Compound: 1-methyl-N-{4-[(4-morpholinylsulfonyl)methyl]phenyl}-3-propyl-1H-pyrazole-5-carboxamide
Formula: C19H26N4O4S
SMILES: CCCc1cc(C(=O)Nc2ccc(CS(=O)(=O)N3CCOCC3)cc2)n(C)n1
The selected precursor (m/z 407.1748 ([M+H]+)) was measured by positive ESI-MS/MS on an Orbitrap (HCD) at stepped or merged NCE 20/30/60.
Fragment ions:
(96.0683, 14) [C5H8N2+]|(106.0652, 29) [C7H8N+]|(107.0492, 3)|(123.0919, 3) [C7H11N2+]|(124.0997, 2) [C7H12N2+]|(151.0868, 63) [C8H11N2O+]|(242.1292, 2) [C14H16N3O+]|(256.1443, 100) [C15H18N3O+]|(257.1523, 5)|(407.1757, 3) [C19H27N4O4S+].
